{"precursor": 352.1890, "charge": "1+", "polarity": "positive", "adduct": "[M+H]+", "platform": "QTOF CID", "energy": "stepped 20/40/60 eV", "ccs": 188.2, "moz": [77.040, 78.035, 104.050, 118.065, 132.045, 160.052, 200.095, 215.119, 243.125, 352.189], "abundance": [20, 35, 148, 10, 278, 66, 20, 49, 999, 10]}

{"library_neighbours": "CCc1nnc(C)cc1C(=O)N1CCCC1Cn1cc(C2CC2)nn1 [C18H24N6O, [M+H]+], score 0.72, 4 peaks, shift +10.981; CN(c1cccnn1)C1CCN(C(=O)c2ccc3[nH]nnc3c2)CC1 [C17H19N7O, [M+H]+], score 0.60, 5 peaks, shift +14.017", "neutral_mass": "351.1808", "candidate_formulas": "C18H21N7O (+2.7 ppm), C15H27F2N3O2S (+7.2 ppm), C17H28F3NOS (-7.5 ppm); 38 CHNOPSFCl formulas within 10 ppm", "formula": "C18H21N7O", "fragments": "243.125 C13H15N4O+, 160.052 C8H6N3O+, 78.035 C5H4N+", "diagnostic_ions": "77.040 = phenyl", "smiles": "Cn1nnc2ccc(C(=O)N3CCCC3Cn3cc(C4CC4)nn3)cc21"}
